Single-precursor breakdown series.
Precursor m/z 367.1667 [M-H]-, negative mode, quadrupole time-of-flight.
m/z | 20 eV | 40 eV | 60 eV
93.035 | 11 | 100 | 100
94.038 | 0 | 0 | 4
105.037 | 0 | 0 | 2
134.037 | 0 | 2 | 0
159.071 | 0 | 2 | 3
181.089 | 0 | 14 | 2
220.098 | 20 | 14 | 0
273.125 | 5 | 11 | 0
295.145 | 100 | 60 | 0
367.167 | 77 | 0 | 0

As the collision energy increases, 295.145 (C18H19N2O2-) gives way to 93.035 (C6H5O-) as the dominant ion.
Assigned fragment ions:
295.145 C18H19N2O2-, 273.125 C15H17N2O3-, 93.035 C6H5O-
What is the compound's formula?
C21H24N2O4
Which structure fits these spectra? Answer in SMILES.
O(c1ccccc1)C(C)C(=O)Nc1ccc(CC(=O)N2CCOCC2)cc1
